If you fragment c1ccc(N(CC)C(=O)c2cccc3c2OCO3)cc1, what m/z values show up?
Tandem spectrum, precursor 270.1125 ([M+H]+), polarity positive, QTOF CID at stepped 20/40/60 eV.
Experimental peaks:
{productMz 65.039 I 8 label C5H5+, productMz 77.039 I 4 label C6H5+, productMz 120.045 I 6 label C7H6NO+, productMz 121.029 I 6 label C7H5O2+, productMz 149.024 I 100 label C8H5O3+, productMz 270.113 I 36 label C16H16NO3+}
